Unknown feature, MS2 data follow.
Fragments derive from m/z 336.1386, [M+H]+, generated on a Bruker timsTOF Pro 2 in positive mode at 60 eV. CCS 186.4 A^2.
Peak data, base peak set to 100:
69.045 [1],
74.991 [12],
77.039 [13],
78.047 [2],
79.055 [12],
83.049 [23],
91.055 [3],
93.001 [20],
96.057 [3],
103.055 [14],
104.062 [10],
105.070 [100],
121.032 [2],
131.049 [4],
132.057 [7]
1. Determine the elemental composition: C16H21N3O3S
2. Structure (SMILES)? CCS(=O)(=O)CCn1cc(NC(=O)Cc2ccccc2C)cn1
